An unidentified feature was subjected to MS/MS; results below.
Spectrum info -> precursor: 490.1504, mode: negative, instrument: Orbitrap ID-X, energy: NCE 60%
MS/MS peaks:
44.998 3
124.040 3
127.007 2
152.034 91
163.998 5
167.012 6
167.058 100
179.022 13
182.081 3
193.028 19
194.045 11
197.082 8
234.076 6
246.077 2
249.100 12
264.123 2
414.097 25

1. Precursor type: [M+HCOO]-
2. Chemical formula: C21H24ClN5O4
3. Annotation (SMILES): COc1cc(NC(=O)C2CCCN(c3nnc4ccc(Cl)cn34)C2)cc(OC)c1OC
4. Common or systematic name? 1-{6-CHLORO-[1,2,4]TRIAZOLO[4,3-A]PYRIDIN-3-YL}-N-(3,4,5-TRIMETHOXYPHENYL)PIPERIDINE-3-CARBOXAMIDE
